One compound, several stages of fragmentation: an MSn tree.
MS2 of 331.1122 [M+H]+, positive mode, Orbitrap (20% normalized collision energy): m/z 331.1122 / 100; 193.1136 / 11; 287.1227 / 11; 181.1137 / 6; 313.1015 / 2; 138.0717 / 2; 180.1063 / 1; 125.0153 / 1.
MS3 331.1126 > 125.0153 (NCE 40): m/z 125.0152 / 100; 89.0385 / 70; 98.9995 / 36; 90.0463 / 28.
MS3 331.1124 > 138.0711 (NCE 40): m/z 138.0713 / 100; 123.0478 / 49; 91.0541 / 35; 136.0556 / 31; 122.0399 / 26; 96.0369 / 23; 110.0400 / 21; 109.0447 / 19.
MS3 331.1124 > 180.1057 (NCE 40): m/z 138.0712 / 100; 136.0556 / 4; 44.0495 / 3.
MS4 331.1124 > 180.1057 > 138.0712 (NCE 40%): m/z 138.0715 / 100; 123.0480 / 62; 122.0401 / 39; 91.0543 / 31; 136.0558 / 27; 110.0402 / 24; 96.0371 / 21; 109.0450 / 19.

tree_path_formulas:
C14H20FN2O4S+ -(C6H11NO4S)-> C8H9FN+
C14H20FN2O4S+ -(C7H2FNO2)-> C7H18NO2S+ -(C2H4N)-> C5H14O2S+
Which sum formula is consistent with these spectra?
C14H19FN2O4S
Structure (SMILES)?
O=C(O)CS(=O)(=O)CCN1CCN(c2ccc(F)cc2)CC1
